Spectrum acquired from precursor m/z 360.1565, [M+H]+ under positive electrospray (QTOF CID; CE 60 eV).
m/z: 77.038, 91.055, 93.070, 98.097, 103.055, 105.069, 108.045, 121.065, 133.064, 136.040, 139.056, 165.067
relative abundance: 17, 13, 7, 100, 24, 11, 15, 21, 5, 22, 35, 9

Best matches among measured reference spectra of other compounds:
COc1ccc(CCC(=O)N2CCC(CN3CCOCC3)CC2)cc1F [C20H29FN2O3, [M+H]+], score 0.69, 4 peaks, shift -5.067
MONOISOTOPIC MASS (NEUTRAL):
359.1481
Which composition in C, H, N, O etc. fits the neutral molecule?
C18H21N3O5
Characteristic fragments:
91.055 = benzyl/tropylium, 77.038 = phenyl
Output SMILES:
Cc1nn(C)c(=O)c(C(=O)NCCc2ccc(OCC(=O)O)cc2)c1C
